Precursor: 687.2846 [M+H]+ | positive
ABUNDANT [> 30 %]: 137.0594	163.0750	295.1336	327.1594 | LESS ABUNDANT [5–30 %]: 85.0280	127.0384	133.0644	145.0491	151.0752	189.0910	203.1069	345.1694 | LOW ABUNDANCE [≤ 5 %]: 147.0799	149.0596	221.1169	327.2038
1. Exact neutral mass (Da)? 686.2786
2. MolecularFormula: C32H46O16
3. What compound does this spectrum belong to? Secoisolariciresinol diglucoside
4. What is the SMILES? COc1cc(CC(COC2OC(CO)C(O)C(O)C2O)C(COC2OC(CO)C(O)C(O)C2O)Cc2ccc(O)c(OC)c2)ccc1O
5. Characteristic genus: Linum
6. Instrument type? Orbitrap ID-X
7. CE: NCE 20
